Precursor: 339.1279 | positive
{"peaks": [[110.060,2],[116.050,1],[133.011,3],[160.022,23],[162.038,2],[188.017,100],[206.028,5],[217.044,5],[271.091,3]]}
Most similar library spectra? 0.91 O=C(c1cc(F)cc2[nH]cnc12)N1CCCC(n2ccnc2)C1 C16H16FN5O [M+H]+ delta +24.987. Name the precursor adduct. [M+H]+. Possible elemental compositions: C18H18N4OS (+1.5 ppm), C10H19F5N4OS (+1.9 ppm), C17H20ClFN2O2 (+2.6 ppm), C13H24FN2O3PS (-6.8 ppm), C18H23FOS2 (+9.4 ppm); 72 CHNOPSFCl formulas within 10 ppm. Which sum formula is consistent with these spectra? C18H18N4OS. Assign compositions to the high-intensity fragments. 217.044 C11H9N2OS+; 188.017 C10H6NOS+; 160.022 C9H6NS+. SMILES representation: O=C(c1nc(-c2ccccc2)cs1)N1CCC(n2cccn2)CC1. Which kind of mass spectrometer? Bruker timsTOF Pro 2. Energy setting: 40 eV. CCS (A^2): 174.4.
